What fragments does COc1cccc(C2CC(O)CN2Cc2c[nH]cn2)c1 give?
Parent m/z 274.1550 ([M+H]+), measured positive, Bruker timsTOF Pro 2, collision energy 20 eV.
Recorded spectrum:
81.045[27] (C4H5N2+); 140.082[14] (C6H10N3O+); 144.057[4]; 159.081[30] (C11H11O+); 175.099[5] (C11H13NO+); 176.107[58] (C11H14NO+); 194.118[100] (C11H16NO2+); 215.118[2] (C13H15N2O+); 227.118[2] (C14H15N2O+); 239.118[4] (C15H15N2O+); 256.145[8] (C15H18N3O+); 274.155[90] (C15H20N3O2+)
Collision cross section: 165.0
